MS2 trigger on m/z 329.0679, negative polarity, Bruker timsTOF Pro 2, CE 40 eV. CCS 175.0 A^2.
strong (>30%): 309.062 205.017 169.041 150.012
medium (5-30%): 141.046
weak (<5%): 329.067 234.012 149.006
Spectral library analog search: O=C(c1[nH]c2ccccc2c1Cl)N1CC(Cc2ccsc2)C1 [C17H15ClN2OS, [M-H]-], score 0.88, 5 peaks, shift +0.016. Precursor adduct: [M-H]-. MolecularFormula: C15H14ClF3N2O. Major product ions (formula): 309.062 C15H12ClF2N2O-, 205.017 C10H6ClN2O-, 169.041 C10H5N2O-, 150.012 C8H5ClN-. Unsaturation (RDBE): 8. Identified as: 3-chloro-2-[3-(3,3,3-trifluoropropyl)azetidine-1-carbonyl]-1H-indole. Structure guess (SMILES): O=C(c1[nH]c2ccccc2c1Cl)N1CC(CCC(F)(F)F)C1.
